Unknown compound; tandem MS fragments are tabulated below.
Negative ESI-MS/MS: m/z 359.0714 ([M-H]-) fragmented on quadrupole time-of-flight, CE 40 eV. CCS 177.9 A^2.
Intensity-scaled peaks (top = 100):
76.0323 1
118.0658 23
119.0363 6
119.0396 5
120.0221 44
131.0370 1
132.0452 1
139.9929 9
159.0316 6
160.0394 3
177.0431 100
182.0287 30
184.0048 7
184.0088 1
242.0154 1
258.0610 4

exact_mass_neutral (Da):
360.0780
Q: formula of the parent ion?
C17H15N2O5S-
Candidate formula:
C17H16N2O5S
Double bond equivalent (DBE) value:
11
What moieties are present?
ester, amide, aniline nitrogen, sulfonamide, benzene ring
Putative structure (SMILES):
NC(=O)COC(=O)c1cccc(S(=O)(=O)N2CCc3ccccc32)c1
